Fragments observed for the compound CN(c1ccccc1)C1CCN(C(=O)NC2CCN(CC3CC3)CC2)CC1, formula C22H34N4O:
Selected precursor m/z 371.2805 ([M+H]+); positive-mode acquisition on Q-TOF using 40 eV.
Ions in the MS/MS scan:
84.082 9
127.088 25
138.129 5
139.087 20
146.097 2
181.134 100
189.103 5
CCS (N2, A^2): 203.5
